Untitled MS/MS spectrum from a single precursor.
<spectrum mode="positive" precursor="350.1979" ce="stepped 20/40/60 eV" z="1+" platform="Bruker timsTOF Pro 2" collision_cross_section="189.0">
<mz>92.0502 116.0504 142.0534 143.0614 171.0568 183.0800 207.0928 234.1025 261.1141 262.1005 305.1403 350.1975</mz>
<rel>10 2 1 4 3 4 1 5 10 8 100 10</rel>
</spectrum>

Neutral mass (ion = [M+H]+): 350.1979 - 1.0073 = 349.1906 Da.
At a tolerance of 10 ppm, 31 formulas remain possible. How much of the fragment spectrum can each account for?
C20H23N5O +1.0 ppm, 100%
C12H27N7O3S +2.9 ppm, 94%
C18H28N3O2P -3.7 ppm, 96%
Record: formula C20H23N5O; mass accuracy +1.0 ppm; RDBE 12; chosen by fragment support.
Fragment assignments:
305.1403 C18H17N4O+, loss of dimethylamine or ethylamine (C2H7N)
262.1005 C16H12N3O+, loss of C4H12N2
261.1141 C16H13N4+, loss of C4H11NO
171.0568 C10H7N2O+, loss of C10H17N3
143.0614 C9H7N2+, loss of C11H17N3O
92.0502 C6H6N+, loss of C14H18N4O
Fragment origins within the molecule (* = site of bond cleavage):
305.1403 *CCN(Cc1ccncc1)C(=O)c1cccc(-n2cccn2)c1
171.0568 *C(=O)c1cccc(-n2cccn2)c1
143.0614 *c1cccc(-n2cccn2)c1
92.0502 *Cc1ccncc1
We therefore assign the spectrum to CN(C)CCN(Cc1ccncc1)C(=O)c1cccc(-n2cccn2)c1, a compound of formula C20H23N5O.
